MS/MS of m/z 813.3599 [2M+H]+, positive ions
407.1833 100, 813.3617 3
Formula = C21H22N6O3
Precursor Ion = C42H45N12O6+
Instrument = Bruker timsTOF Pro 2
Collision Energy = 20 eV
Ccs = 261.9
